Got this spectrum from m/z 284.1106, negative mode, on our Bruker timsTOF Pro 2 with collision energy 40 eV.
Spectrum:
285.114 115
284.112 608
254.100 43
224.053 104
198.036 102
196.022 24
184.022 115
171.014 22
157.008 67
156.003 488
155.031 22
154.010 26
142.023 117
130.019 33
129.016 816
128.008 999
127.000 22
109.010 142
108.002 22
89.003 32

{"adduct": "[M-H]-", "formula": "C14H17F2NO3", "smiles": "O=C(c1cc(F)c(O)c(F)c1)N1CCCC1CCCO", "name": "2,6-difluoro-4-[2-(3-hydroxypropyl)pyrrolidine-1-carbonyl]phenol"}
